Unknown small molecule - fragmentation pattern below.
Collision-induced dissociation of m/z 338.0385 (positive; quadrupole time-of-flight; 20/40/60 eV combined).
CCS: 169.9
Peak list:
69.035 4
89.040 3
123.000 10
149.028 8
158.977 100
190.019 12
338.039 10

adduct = [M+H]+
neutral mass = 337.0306
precursor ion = C13H18Cl2NO3S+
fragments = 190.019 C8H10Cl2N+, 158.977 C7H5Cl2+, 149.028 C5H9O3S+, 123.000 C7H4Cl+, 69.035 C4H5O+
formula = C13H17Cl2NO3S
rdbe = 5
groups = amide; benzene ring; aryl chloride
smiles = CC(CS(C)(=O)=O)C(=O)N(C)Cc1cccc(Cl)c1Cl
